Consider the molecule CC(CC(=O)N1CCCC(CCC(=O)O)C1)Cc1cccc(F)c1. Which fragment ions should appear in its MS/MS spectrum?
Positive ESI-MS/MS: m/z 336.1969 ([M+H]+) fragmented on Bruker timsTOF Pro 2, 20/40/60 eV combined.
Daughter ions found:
pk 336.198 53.5 C19H27FNO3+; pk 179.087 8.4 C11H12FO+; pk 161.076 7.1 C11H10F+; pk 158.118 23.2 C8H16NO2+; pk 146.053 4.9 C10H7F+; pk 140.108 100.0 C8H14NO+; pk 109.045 67.7 C7H6F+; pk 96.081 59.7 C6H10N+
CCS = 174.8
